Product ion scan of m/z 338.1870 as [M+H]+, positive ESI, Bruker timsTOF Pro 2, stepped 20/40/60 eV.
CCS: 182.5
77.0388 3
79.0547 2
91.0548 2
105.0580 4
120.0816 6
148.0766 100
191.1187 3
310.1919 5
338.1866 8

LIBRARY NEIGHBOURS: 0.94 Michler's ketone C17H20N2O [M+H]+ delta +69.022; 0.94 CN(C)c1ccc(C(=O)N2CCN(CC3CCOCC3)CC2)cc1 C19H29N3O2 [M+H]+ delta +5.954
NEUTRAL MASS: 337.1790
FORMULA: C20H23N3O2
NEUTRAL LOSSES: CO (carbon monoxide) to 310.1919
SMILES: Cc1ccccc1C1C(=O)NCCN1C(=O)c1ccc(N(C)C)cc1
